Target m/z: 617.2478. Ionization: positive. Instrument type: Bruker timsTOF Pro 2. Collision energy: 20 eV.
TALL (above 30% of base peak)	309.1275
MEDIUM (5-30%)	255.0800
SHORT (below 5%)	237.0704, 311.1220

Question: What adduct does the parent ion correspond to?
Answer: [2M+H]+
Question: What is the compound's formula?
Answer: C15H20N2O3S
Question: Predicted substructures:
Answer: amide; piperidine; thiophene
Question: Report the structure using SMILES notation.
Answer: NC(=O)c1ccc(C(=O)N2CCCC(OCC3CC3)C2)s1
